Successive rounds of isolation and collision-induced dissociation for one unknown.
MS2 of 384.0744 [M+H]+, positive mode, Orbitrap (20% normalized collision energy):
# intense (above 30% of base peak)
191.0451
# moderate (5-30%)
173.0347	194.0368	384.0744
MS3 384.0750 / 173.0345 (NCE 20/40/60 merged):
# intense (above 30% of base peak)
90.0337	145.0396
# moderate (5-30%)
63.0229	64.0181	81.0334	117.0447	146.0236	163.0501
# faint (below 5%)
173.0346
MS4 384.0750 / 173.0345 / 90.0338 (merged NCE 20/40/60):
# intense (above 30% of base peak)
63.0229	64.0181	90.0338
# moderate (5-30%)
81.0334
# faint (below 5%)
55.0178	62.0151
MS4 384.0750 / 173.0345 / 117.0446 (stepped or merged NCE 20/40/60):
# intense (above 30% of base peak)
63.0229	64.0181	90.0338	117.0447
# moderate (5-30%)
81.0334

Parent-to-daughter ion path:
C19H15ClN3O4+, minus C10H10ClNO2 gives C9H5N2O2+, minus C3HNO2 gives C6H4N+
C19H15ClN3O4+, minus C10H10ClNO2 gives C9H5N2O2+, minus C2O2 gives C7H5N2+
FORMULA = C19H14ClN3O4
SMILES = O=C(OC1CCN(c2ccccc2Cl)C1=O)c1n[nH]c(=O)c2ccccc12
